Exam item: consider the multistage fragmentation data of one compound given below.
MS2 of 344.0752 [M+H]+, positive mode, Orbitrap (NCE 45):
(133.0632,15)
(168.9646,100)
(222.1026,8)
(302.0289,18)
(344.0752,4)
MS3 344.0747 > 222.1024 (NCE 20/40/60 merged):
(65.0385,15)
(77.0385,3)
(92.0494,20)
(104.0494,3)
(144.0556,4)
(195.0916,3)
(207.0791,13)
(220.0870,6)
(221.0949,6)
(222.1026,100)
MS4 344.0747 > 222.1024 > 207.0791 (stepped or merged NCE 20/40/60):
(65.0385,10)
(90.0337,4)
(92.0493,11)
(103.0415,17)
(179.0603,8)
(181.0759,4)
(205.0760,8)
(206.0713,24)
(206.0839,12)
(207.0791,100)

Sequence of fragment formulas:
C17H19BrN3+ -(C3H7Br)-> C14H12N3+ -(CH3)-> C13H9N3+
1. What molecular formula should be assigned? C17H18BrN3
2. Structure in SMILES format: CC(C)n1c(NCc2ccc(Br)cc2)nc2ccccc21
3. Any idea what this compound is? N-[(4-BROMOPHENYL)METHYL]-1-(PROPAN-2-YL)-1H-1,3-BENZODIAZOL-2-AMINE
